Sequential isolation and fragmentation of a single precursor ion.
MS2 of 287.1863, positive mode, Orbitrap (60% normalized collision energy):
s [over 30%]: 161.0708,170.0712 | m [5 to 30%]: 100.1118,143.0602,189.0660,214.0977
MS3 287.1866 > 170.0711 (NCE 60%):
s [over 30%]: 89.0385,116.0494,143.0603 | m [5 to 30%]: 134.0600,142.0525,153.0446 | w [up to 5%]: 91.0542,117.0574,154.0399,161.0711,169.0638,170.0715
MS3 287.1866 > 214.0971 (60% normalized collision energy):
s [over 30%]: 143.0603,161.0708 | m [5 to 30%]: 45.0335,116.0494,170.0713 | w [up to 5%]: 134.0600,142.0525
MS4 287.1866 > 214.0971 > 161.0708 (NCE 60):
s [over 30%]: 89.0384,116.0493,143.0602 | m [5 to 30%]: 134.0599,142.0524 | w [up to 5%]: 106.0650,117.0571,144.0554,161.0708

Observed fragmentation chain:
C16H23N4O+ -(C6H15NO)-> C10H8N3+
C16H23N4O+ -(C4H11N)-> C12H12N3O+ -(C3H3N)-> C9H9N2O+
1. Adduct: [M+H]+
2. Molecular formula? C16H22N4O
3. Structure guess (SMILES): CCN(CC)CCNC(=O)c1ccc2cc(N)ccc2n1
4. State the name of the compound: 6-amino-N-(2-(diethylamino)ethyl)quinoline-2-carboxamide
